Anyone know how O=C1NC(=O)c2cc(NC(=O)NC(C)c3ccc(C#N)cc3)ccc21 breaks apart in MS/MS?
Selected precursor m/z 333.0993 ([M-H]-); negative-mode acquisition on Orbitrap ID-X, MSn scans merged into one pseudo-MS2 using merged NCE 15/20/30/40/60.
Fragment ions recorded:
41.9984 (22, CNO-), 50.0035 (4, C3N-), 90.0349 (23, C6H4N-), 117.0459 (39, C7H5N2-), 118.0299 (3, C7H4NO-), 161.0355 (100, C8H5N2O2-)
